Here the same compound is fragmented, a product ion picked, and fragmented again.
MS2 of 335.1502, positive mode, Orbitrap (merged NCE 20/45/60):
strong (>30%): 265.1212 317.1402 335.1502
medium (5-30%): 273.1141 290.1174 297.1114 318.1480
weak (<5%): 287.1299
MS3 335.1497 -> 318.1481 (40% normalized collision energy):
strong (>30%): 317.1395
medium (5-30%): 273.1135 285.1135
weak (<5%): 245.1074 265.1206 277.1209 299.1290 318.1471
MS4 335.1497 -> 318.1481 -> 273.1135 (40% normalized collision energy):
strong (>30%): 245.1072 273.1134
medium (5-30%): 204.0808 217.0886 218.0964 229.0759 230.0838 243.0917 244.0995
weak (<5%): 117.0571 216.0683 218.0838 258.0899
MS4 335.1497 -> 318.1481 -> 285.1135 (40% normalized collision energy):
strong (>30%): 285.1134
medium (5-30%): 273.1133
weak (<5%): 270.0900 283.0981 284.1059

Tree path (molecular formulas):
C19H19N4O2+ -(HO)-> C19H18N4O+ -(C2H5O)-> C17H13N4+
C19H19N4O2+ -(HO)-> C19H18N4O+ -(CH5O)-> C18H13N4+
- Adduct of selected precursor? [M+H]+
- Molecular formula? C19H18N4O2
- What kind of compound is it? Indanes
- Annotated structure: OCCn1cc(-c2ccc3c(c2)CCC3=NO)c(-c2ccncc2)n1
